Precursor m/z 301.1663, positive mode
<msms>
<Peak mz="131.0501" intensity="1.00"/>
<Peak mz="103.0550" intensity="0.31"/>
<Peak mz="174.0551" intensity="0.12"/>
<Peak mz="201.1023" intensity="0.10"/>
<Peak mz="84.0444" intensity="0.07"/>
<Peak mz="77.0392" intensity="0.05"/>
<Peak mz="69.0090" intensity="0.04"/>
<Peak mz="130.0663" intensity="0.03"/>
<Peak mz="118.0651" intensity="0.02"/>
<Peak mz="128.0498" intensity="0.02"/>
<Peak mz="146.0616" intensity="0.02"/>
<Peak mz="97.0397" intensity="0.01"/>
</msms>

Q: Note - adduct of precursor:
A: [M+H]+
Q: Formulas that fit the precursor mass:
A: C16H20N4O2 (+1.3 ppm), C8H24N6O4S (+3.5 ppm), C8H25ClN8S (-7.1 ppm); 26 CHNOPSFCl formulas within 10 ppm
Q: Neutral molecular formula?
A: C16H20N4O2
Q: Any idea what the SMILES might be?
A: c1(-c2ccc(CCNC(=O)N3CCC3)cc2)nc(CC)no1
Q: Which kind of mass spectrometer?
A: Bruker timsTOF Pro 2
Q: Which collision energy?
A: 40 eV
Q: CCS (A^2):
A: 177.8
